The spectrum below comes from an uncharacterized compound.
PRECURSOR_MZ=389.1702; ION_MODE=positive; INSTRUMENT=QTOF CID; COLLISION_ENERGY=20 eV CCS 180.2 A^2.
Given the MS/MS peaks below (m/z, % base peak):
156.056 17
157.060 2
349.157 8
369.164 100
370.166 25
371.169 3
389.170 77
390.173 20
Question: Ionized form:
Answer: [M+H]+
Question: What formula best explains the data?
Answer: C19H19F3N6
Question: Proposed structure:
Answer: CN(Cc1cnc2ccc(C#N)cn12)CC1CCc2nc(C(F)(F)F)cn2C1
